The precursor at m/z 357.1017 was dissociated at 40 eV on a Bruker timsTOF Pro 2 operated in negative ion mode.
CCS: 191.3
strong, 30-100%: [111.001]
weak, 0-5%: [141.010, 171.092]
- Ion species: [M-H]-
- Mass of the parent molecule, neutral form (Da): 358.1084
- Deduce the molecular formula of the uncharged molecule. C19H19ClN2O3
- What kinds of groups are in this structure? amide; lactam; methoxy; benzene ring; aryl chloride
- Write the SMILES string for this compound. COc1ccc(Cl)cc1C(=O)Nc1cccc(CN2CCCC2=O)c1
